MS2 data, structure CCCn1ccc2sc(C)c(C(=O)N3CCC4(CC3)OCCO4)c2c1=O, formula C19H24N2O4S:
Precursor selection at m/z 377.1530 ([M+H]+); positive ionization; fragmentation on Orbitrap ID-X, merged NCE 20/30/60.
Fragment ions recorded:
mass = [45.0335, 55.0542, 83.0489, 127.0751, 164.0165, 192.0114, 210.0221, 234.0584, 251.0849, 252.0689, 263.0849, 377.1526]
rel_int = [0.03, 0.08, 0.77, 0.07, 0.06, 0.16, 0.51, 1.00, 0.99, 0.72, 0.69, 0.77]
